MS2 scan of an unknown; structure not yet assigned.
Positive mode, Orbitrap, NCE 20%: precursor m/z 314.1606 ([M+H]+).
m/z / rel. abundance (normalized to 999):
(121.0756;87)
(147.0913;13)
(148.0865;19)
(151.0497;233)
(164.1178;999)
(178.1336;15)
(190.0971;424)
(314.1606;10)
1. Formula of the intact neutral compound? C16H19N5O2
2. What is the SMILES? COc1ncccc1NC(=O)N1CCN(c2ccccn2)CC1
